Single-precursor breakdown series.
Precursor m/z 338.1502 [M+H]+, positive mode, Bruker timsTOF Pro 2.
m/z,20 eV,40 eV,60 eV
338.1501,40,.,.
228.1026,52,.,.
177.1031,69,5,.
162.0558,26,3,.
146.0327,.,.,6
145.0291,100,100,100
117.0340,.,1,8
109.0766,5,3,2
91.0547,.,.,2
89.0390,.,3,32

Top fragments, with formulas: 228.1026 C14H14NO2+, 177.1031 C10H13N2O+, 162.0558 C9H8NO2+, 145.0291 C9H5O2+, 89.0390 C7H5+. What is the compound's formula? C19H19N3O3. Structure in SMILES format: O=C(NC1(c2noc(C3CC3)n2)CCCC1)c1coc2ccccc12.
